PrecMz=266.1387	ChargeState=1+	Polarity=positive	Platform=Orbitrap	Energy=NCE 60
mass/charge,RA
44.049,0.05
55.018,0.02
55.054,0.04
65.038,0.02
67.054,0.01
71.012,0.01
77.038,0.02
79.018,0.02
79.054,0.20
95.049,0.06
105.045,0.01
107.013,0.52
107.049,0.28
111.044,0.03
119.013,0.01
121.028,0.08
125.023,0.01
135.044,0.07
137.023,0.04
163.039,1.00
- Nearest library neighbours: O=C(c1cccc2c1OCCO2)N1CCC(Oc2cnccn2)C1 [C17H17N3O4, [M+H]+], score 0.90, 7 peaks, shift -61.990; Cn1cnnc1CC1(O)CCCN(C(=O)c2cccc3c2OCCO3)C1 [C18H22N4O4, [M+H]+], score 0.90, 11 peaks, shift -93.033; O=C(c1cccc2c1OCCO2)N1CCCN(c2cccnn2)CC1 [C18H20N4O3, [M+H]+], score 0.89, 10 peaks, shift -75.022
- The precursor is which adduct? [M+H]+
- Neutral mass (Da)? 265.1314
- Molecular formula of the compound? C14H19NO4
- Mass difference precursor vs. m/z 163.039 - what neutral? C5H13NO
- Any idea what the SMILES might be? CC(O)CCN(C)C(=O)c1cccc2c1OCCO2
